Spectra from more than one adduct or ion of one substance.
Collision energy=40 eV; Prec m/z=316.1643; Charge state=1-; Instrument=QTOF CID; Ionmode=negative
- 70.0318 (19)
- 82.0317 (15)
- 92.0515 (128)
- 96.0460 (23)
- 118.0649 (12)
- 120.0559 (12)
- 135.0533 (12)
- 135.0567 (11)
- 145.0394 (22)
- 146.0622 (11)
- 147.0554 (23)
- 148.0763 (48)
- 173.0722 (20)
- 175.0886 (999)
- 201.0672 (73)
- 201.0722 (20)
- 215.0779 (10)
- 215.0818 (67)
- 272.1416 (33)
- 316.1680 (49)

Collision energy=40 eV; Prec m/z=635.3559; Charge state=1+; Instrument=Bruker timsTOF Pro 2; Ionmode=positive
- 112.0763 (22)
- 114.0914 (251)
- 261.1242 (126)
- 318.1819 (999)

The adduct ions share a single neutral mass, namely 317.1716 from 316.1643 as [M-H]-, 317.1743 from 635.3559 as [2M+H]+.
{"formula": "C17H23N3O3", "fragments": "from the [M-H]- precursor, 215.0818 C12H11N2O2-; 201.0672 C11H9N2O2-; 175.0886 C10H11N2O-; 148.0763 C9H10NO-; 92.0515 C6H6N-", "name": "N-cyclopropyl-3-[2-(2-methylmorpholin-4-yl)acetamido]benzamide", "smiles": "CC1CN(CC(=O)Nc2cccc(C(=O)NC3CC3)c2)CCO1"}
